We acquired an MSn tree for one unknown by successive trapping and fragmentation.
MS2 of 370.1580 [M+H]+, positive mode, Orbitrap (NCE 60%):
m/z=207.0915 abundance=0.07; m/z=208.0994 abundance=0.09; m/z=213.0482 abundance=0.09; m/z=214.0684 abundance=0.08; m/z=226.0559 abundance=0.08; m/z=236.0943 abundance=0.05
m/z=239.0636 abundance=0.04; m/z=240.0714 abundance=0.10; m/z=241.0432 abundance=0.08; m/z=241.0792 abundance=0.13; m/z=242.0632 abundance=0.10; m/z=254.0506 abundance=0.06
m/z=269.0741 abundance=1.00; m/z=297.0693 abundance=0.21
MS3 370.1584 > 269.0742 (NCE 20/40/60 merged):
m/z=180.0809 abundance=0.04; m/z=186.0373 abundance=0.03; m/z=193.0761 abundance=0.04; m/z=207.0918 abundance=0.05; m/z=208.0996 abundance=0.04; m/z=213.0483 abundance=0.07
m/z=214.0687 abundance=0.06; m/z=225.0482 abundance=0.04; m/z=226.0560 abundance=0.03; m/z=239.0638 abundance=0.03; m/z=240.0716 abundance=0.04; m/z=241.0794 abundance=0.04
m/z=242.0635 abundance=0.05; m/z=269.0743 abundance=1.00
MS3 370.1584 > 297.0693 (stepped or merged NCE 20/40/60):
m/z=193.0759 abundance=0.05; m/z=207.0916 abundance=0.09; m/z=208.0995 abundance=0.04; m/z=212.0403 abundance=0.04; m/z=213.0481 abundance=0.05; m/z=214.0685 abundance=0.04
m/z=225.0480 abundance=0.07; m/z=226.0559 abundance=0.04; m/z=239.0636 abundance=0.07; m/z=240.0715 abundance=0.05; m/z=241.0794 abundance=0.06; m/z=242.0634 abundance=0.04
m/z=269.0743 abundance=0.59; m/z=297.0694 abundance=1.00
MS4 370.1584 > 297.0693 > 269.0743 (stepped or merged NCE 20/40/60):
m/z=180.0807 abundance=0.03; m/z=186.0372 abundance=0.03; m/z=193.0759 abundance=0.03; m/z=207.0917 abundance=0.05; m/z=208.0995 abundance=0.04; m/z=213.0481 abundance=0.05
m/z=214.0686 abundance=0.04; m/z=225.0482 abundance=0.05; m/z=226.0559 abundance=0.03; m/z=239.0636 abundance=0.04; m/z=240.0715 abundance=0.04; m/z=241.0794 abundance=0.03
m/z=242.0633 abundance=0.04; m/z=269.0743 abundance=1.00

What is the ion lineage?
C20H24N3O2S+ -(C5H11NO)-> C15H13N2OS+
C20H24N3O2S+ -(C4H11N)-> C16H13N2O2S+ -(CO)-> C15H13N2OS+
Molecular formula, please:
C20H23N3O2S
Enter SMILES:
CCN(CC)C(=O)c1sc2nc(-c3ccco3)c3c(c2c1N)CCCC3
What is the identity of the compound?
1-amino-N,N-diethyl-5-(furan-2-yl)-6,7,8,9-tetrahydrothieno[2,3-c]isoquinoline-2-carboxamide
